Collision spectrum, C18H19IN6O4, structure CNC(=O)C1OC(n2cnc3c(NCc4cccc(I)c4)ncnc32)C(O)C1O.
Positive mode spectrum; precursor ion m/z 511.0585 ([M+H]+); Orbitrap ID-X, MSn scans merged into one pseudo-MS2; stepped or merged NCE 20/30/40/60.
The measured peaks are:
{"peak_list": {"511.0608": [32, "C18H20IN6O4+"], "352.0057": [227, "C12H11IN5+"], "225.1008": 27, "216.9512": [1000, "C7H6I+"], "160.0603": [29, "C6H10NO4+"], "148.0617": [21, "C6H6N5+"], "90.0464": [581, "C7H6+"], "89.0386": [483, "C7H5+"], "85.0281": [150, "C4H5O2+"], "64.0308": 44, "63.0229": 212, "62.0151": 26, "51.0230": 31}}
